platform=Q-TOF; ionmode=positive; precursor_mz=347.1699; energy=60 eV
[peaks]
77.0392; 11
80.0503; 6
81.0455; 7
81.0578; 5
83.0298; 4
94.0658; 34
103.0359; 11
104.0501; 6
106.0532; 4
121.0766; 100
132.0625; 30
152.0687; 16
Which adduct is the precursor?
[M+H]+
Theoretical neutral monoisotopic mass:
346.1617
Parent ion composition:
C15H22F3N4O2+
How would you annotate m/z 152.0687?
C6H9F3N+
Precursor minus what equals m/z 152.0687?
C9H13N3O2
Write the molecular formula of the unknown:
C15H21F3N4O2
Index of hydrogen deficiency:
6
Canonical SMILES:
COC1(C(F)(F)F)CCN(C(=O)NC2CCCc3cn[nH]c32)CC1
